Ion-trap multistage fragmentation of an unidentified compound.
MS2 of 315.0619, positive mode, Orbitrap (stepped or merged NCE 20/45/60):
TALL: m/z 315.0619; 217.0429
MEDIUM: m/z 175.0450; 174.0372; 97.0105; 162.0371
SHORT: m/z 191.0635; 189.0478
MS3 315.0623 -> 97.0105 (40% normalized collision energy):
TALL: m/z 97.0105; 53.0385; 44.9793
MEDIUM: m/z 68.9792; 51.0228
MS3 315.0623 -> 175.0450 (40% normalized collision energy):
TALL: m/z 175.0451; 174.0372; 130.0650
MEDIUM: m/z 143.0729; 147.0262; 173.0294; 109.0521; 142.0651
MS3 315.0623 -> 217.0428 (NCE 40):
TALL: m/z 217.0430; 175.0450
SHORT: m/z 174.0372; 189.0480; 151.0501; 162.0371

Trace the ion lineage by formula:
C16H15N2OS2+ -(C11H10N2OS)-> C5H5S+
C16H15N2OS2+ -(C6H6NOS)-> C10H9NS+
C16H15N2OS2+ -(C5H6S)-> C11H9N2OS+
Q: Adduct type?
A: [M+H]+
Q: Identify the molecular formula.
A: C16H14N2OS2
Q: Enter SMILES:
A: O=C(Cc1ccsc1)NCc1ccnc(-c2cccs2)c1
